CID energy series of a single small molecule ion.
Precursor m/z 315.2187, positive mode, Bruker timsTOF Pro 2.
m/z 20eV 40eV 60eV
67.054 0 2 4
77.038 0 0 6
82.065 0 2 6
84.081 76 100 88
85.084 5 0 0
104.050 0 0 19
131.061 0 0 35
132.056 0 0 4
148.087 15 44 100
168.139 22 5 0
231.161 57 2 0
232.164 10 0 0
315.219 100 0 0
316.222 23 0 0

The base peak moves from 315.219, C18H27N4O+, at the lowest energy to 148.087, C8H10N3+, at the highest.
Question: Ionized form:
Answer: [M+H]+
Question: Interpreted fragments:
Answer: 231.161 C13H19N4+, 168.139 C10H18NO+, 148.087 C8H10N3+, 131.061 C8H7N2+, 104.050 C7H6N+, 84.081 C5H10N+
Question: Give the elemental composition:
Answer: C18H26N4O
Question: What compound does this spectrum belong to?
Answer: 4,6-dimethyl-2-{[1-(3-methylbutanoyl)piperidin-4-yl]amino}pyridine-3-carbonitrile
Question: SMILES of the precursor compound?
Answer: Cc1cc(C)c(C#N)c(NC2CCN(C(=O)CC(C)C)CC2)n1
